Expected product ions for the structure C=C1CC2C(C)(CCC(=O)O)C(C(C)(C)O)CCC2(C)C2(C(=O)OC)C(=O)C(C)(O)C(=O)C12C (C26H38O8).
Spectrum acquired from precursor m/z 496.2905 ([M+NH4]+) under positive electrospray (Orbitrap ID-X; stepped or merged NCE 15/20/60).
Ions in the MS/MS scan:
443.2432 100
393.2065 82
411.2172 50
425.2327 45
365.2111 21
383.2221 18
177.0548 16
133.1011 16
